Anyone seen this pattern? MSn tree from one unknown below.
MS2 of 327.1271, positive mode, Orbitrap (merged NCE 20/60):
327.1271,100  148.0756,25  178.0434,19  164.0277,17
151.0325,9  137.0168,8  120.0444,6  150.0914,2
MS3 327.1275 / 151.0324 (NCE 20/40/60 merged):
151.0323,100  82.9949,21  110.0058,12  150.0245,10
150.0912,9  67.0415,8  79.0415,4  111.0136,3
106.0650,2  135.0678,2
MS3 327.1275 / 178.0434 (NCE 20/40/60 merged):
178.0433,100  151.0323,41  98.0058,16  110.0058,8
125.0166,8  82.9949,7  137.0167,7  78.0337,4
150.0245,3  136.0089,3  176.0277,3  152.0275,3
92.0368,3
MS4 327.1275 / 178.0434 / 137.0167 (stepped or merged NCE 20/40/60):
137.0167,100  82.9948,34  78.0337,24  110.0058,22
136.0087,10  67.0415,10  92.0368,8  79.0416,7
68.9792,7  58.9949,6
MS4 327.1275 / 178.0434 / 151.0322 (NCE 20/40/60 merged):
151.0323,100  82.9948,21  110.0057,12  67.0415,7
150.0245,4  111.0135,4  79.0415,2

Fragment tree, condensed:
C17H19N4OS+, minus C9H11NO gives C8H8N3S+, minus C2H3N gives C6H5N2S+
C17H19N4OS+, minus C9H11NO gives C8H8N3S+, minus CHN gives C7H7N2S+
Which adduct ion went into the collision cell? [M+H]+. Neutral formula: C17H18N4OS. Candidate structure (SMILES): COc1cccc(N2CCN(c3nc4cnccc4s3)CC2)c1. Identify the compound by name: 1-(3-methoxyphenyl)-4-{[1,3]thiazolo[4,5-c]pyridin-2-yl}piperazine.
